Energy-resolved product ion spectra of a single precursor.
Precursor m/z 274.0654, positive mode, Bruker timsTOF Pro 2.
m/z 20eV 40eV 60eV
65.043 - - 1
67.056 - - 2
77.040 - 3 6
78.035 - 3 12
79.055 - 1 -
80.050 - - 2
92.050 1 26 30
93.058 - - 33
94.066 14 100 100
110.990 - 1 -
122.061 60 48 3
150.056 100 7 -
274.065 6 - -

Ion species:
[M+H]+
Which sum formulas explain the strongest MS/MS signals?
122.061 C7H8NO+; 94.066 C6H8N+; 93.058 C6H7N+; 92.050 C6H6N+; 78.035 C5H4N+
Q: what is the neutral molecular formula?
C13H11N3O2S
Molecular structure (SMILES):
c1(Cn2ccc(C)cc2=O)nc(-c2ccsc2)no1
